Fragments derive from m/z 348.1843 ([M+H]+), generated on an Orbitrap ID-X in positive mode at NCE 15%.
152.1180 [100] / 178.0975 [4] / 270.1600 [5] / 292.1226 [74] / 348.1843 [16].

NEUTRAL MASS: 347.1780
CANDIDATE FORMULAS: C17H25N5OS (-2.8 ppm), C18H31Cl2NO (-3.6 ppm), C17H22FN5O2 (+3.7 ppm), C12H28F2N3O4P (-4.4 ppm); 18 CHNOPSFCl formulas within 5 ppm
FORMULA: C17H25N5OS
GROUPS: urea; piperidine; imidazole; thiazole
SMILES: CC(C)(C)n1cncc1C1CCCN(C(=O)NCc2nccs2)C1
